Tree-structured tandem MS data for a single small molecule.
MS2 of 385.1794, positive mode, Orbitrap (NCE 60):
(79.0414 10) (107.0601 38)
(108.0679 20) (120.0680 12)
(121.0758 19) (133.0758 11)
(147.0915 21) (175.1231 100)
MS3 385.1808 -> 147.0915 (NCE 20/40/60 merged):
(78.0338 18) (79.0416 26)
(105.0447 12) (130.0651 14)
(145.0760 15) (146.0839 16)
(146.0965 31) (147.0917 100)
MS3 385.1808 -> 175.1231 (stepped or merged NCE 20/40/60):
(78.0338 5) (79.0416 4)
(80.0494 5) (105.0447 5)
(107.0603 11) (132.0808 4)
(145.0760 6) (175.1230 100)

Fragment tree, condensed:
C19H25N6OS+ -(C10H14N4OS)-> C9H11N2+
C19H25N6OS+ -(C8H10N4OS)-> C11H15N2+
Which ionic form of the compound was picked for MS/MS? [M+H]+
Anyone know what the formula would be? C19H24N6OS
Resolved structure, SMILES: CCc1cc(=O)n2nc(N(C)CC3CCN(c4ccncc4)CC3)sc2n1
